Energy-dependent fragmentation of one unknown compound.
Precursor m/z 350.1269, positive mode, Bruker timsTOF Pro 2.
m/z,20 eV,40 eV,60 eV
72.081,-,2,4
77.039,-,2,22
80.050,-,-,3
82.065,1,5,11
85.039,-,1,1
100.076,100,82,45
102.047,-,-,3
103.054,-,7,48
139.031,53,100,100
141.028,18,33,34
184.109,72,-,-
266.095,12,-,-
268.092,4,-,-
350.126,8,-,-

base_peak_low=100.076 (C5H10NO+); base_peak_high=139.031 (C8H8Cl+)
Question: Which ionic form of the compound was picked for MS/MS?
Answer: [M+H]+
Question: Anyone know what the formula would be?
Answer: C17H20ClN3O3
Question: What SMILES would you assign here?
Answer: Cc1noc(C2C(C)OCCN2C(=O)Cc2cccc(C)c2Cl)n1
